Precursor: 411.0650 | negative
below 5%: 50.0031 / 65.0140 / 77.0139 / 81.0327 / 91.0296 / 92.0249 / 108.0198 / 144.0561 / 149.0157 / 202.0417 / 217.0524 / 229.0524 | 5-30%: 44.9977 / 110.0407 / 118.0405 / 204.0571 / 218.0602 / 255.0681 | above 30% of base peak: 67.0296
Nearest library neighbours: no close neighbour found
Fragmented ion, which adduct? [M-H]-
neutral_monoisotopic_mass: 412.0738
Which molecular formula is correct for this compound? C20H14ClFN4O3
Report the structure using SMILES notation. N(C(=O)c1cnn2c1NC(C(=O)O)=CC2c1ccc(Cl)cc1)c1ccc(F)cc1
Assigned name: 7-(4-CHLOROPHENYL)-3-[(4-FLUOROPHENYL)CARBAMOYL]-4H,7H-PYRAZOLO[1,5-A]PYRIMIDINE-5-CARBOXYLIC ACID
Which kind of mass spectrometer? Orbitrap ID-X
Energy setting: 60% (normalized)
